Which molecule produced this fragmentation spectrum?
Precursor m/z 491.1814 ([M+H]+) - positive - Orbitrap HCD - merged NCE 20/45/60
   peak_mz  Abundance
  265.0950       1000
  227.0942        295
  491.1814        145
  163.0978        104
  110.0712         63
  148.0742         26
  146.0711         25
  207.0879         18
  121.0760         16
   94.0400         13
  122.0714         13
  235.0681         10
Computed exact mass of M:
490.1740
What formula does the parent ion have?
C23H23F4N6O2+
From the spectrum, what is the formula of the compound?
C23H22F4N6O2
Sum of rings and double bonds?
14
What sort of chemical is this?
Bipyridines and oligopyridines
Which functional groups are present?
carbamate, pyridine, pyrimidine, trifluoromethyl
Molecular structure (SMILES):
Cc1cc(C(C)Nc2nccc(N3C(=O)OCC3C(C)F)n2)ncc1-c1ccnc(C(F)(F)F)c1
